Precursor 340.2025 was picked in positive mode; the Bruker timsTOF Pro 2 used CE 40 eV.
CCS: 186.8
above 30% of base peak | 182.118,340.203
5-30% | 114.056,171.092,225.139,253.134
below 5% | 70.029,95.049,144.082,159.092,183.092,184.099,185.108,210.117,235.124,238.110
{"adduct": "[M+H]+", "neutral_mass": "339.1947", "precursor_ion": "C20H26N3O2+", "fragments": "253.134 C16H17N2O+; 225.139 C15H17N2+; 182.118 C10H16NO2+; 171.092 C11H11N2+; 114.056 C5H8NO2+", "neutral_losses": "C4H9NO (morpholine) to 253.134", "formula": "C20H25N3O2", "rdbe": "10", "groups": "amide; aniline nitrogen; benzene ring; pyridine; piperidine; morpholine", "smiles": "Cc1ccc2nccc(N3CCC(C(=O)N4CCOCC4)CC3)c2c1"}
